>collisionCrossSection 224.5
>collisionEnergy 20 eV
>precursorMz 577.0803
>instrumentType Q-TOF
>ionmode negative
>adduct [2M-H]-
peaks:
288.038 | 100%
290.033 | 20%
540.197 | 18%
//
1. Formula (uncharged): C11H15NO4S2
2. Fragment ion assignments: 288.038 C11H14NO4S2-
3. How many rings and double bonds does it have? 5
